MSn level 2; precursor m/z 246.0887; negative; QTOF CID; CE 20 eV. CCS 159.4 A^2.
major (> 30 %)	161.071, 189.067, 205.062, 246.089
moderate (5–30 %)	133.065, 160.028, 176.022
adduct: [M-H]-
candidate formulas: C12H13N3O3 (+1.2 ppm), C11H18ClNO3 (-6.3 ppm), C12H16ClF2N (+8.3 ppm), C10H10FN7 (-8.9 ppm); 14 CHNOPSFCl formulas within 10 ppm
formula: C12H13N3O3
smiles: CCOc1cccc(C(=O)Nc2nonc2C)c1
